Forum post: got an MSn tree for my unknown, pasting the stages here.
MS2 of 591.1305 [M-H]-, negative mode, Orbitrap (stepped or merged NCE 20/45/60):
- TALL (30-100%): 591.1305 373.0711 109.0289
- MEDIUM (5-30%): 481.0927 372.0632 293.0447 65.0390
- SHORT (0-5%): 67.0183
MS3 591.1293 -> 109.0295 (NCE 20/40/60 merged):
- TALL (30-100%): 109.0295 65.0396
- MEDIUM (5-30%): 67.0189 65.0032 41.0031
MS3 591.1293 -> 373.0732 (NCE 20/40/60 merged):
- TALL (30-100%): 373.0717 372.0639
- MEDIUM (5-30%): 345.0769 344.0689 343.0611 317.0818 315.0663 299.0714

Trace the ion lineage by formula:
C34H23O10- -(C28H18O8)-> C6H5O2-
C34H23O10- -(C12H10O4)-> C22H13O6-
1. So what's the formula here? C34H24O10
2. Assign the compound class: Phenylpropanoids and polyketides / 2-arylbenzofuran flavonoids
3. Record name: Mulberrofuran q
4. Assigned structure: CC12CC(c3ccc(O)cc3O1)C13OC1(c1ccc(O)cc1O)Oc1cc(-c4cc5ccc(O)cc5o4)cc(O)c1C3C2=O
